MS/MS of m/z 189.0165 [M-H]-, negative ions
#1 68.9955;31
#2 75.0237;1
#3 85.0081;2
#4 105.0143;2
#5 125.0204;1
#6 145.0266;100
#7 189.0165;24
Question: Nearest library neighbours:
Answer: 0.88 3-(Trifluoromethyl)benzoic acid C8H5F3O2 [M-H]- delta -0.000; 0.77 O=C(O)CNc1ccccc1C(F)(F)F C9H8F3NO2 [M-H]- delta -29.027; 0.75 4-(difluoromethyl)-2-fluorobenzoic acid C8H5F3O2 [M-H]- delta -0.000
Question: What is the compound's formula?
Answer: C8H5F3O2
Question: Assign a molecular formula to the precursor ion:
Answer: C8H4F3O2-
Question: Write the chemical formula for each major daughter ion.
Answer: 145.0266 C7H4F3-; 68.9955 CF3-
Question: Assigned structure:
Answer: O=C(O)c1ccc(C(F)(F)F)cc1
Question: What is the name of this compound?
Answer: 4-(Trifluoromethyl)benzoic acid
Question: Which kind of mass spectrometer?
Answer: Orbitrap ID-X, MSn scans merged into one pseudo-MS2
Question: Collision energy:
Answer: NCE 20/30/40/60 merged
